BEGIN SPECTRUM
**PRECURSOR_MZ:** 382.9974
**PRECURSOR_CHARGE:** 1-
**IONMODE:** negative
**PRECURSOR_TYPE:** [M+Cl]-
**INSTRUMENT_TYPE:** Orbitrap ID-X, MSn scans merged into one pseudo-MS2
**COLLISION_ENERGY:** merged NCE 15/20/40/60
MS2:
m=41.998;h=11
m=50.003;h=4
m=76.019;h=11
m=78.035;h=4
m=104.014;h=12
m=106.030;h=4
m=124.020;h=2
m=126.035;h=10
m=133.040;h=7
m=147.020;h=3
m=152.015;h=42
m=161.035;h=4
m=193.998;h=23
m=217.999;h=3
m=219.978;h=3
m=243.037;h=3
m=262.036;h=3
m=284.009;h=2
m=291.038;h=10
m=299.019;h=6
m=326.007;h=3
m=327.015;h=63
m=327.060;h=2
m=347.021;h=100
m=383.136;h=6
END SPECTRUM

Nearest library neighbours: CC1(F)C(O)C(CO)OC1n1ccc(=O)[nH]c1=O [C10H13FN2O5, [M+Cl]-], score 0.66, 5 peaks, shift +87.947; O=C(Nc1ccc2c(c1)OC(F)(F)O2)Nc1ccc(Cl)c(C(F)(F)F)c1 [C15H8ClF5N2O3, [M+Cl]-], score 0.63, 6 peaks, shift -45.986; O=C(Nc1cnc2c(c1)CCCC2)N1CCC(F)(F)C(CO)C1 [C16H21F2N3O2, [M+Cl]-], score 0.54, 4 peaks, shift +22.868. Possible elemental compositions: C14H9ClF4N2O2 (-2.5 ppm), C15H7F3N4OS (-3.6 ppm), C15H13ClF3O2P (-4.0 ppm), C17H5FN4O4 (-4.3 ppm), C11H12N2O9S (+4.7 ppm); 69 CHNOPSFCl formulas within 5 ppm. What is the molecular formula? C14H9ClF4N2O2. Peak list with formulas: 347.021 C14H8ClF4N2O2-; 327.015 C14H7ClF3N2O2-; 152.015 C7H3FNO2-. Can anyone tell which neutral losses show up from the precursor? ClH (hydrogen chloride) to 347.021. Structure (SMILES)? O=C(Nc1ccc(Cl)c(C(F)(F)F)c1)Nc1ccc(O)cc1F.
